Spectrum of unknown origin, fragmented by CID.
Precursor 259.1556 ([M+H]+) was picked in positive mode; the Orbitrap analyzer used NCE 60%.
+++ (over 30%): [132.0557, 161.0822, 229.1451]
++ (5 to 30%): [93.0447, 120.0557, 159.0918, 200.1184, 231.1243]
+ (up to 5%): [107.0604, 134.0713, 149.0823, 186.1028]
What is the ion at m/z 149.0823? C7H9N4+
Observed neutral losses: C2H4 (ethylene) to 231.1243; CH2O (formaldehyde) to 229.1451
What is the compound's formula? C14H18N4O
Compute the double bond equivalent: 8
2D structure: Cc1nc(N2CCC3(CCO3)CC2)c2cc[nH]c2n1
